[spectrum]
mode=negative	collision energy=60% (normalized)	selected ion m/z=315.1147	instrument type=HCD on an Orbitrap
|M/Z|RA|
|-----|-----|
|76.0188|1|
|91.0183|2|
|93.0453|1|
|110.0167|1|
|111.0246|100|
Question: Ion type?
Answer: [M-H]-
Question: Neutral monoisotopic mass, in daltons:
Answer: 316.1223
Question: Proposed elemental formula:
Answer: C17H17FN2O3
Question: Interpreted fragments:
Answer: 111.0246 C6H4FO-
Question: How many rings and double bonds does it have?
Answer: 10
Question: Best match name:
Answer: 6-[4-(4-fluorophenoxy)piperidin-1-yl]pyridine-3-carboxylic acid
Question: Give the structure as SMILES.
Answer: c1cc(OC2CCN(c3ccc(C(=O)O)cn3)CC2)ccc1F
